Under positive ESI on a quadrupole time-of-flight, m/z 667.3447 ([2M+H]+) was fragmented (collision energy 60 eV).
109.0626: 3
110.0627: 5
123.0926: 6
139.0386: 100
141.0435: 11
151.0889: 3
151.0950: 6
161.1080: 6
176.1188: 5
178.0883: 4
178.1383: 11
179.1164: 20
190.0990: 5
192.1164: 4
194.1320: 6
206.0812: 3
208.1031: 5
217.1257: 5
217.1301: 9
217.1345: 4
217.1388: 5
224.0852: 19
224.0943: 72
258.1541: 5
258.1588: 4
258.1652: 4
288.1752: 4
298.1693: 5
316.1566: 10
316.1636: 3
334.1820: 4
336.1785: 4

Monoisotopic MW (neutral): 333.1689. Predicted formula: C17H23N3O4. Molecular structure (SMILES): Cc1cc(CO)oc1C(=O)NC1CCOC1c1c(C)nn(C)c1C. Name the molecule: 5-(hydroxymethyl)-3-methyl-N-[(2R,3S)-2-(1,3,5-trimethyl-1H-pyrazol-4-yl)oxolan-3-yl]furan-2-carboxamide.
